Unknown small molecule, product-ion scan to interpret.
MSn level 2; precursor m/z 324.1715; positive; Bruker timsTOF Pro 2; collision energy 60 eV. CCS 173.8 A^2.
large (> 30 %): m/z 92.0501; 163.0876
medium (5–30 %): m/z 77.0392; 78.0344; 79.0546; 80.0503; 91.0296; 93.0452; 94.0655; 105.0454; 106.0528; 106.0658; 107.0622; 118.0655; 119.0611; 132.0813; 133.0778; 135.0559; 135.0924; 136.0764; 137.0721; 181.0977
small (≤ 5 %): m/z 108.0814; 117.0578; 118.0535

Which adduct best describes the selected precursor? [M+H]+
Uncharged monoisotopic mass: 323.1634
What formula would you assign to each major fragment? 163.0876 C9H11N2O+; 137.0721 C7H9N2O+; 135.0924 C8H11N2+; 119.0611 C7H7N2+; 92.0501 C6H6N+
What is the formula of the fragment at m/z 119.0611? C7H7N2+
Molecular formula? C19H21N3O2
What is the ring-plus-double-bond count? 11
Contained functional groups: amide, aniline nitrogen, benzene ring, pyridine, morpholine
Candidate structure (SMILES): O=C(c1cc(N2CCOCC2)ccn1)N1CCCc2ccccc21
